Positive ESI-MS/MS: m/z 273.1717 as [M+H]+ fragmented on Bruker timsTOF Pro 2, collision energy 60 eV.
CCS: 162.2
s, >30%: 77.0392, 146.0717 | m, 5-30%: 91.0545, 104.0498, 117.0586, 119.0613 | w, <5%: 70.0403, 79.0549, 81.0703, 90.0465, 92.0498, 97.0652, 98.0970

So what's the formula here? C15H20N4O. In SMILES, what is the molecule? CC1OCC(NCc2nncn2-c2ccccc2)C1C.
